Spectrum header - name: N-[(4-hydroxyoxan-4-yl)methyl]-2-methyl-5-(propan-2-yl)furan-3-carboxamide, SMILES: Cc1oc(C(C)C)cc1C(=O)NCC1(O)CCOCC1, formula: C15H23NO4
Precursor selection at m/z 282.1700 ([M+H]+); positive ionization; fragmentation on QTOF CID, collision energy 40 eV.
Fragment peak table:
above 30% of base peak: 151.076 [C9H11O2+]
5-30%: 77.041 [C6H5+] / 79.054 [C6H7+] / 105.069 [C8H9+]
